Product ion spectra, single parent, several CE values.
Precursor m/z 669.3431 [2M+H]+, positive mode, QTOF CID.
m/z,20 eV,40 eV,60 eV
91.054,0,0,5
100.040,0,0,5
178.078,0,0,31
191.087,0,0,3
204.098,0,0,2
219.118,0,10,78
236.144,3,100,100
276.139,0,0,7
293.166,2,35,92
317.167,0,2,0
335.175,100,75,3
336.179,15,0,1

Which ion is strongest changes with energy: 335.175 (C21H23N2O2+) at the low end, 236.144 (C17H18N+) at the high end.
1. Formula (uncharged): C21H22N2O2
2. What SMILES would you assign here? CC(=O)NCC(=O)NCC1CC2c3ccccc3C1c1ccccc12
